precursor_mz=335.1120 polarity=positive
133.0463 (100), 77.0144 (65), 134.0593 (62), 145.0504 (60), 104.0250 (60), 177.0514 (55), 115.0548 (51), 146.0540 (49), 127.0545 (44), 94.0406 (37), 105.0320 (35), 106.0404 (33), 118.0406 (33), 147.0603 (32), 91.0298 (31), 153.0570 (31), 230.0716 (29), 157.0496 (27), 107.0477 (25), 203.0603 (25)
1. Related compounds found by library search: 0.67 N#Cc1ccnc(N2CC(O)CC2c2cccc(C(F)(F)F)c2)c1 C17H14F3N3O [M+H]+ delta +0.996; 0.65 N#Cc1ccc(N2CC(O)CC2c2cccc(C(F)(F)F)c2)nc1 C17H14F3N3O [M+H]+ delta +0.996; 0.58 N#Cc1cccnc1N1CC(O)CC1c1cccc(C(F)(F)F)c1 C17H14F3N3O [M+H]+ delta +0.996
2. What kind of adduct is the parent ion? [M+H]+
3. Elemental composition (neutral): C16H13F3N4O
4. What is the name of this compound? 5-{4-hydroxy-2-[2-(trifluoromethyl)phenyl]pyrrolidin-1-yl}pyrazine-2-carbonitrile
5. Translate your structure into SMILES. N#Cc1cnc(N2CC(O)CC2c2ccccc2C(F)(F)F)cn1
6. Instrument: Bruker timsTOF Pro 2
7. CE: 60 eV
8. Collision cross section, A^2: 173.6
